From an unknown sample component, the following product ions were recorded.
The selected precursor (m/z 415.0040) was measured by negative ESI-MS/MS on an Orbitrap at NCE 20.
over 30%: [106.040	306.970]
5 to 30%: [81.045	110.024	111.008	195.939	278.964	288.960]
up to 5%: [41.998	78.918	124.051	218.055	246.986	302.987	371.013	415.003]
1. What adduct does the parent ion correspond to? [M-H]-
2. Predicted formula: C17H13BrN4O4
3. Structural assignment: Cc1cc(C(=O)NN=Cc2cc(Br)ccc2OC(=O)c2ccco2)n[nH]1
